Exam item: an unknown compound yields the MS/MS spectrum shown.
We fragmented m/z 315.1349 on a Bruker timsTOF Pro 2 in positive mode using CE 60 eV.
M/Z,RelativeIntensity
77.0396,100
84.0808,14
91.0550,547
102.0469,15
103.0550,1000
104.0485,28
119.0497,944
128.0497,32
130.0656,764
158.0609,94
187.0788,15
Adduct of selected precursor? [M+H]+. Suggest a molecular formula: C17H18N2O4. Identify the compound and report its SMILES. Cc1ccc(-c2ocnc2C(=O)N2CCCC(C(=O)O)C2)cc1.
